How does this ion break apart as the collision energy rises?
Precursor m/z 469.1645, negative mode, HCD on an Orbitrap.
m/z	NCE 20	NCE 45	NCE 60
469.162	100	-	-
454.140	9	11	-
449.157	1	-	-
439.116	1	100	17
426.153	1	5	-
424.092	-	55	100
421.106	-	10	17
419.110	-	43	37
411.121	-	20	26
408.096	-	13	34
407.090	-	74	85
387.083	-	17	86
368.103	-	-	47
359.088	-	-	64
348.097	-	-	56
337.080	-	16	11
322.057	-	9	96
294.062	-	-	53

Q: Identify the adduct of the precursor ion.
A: [M-H]-
Q: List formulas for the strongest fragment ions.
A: 454.140 C21H19FN6O5-; 439.116 C20H16FN6O5-; 421.106 C20H14FN6O4-; 419.110 C20H15N6O5-; 359.088 C18H11N6O3-
Q: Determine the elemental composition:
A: C22H23FN6O5
Q: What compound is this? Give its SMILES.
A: COc1cc(Nc2ncc(F)c(Nc3ccc4c(n3)NC(=O)C(C)(C)O4)n2)cc(OC)c1OC
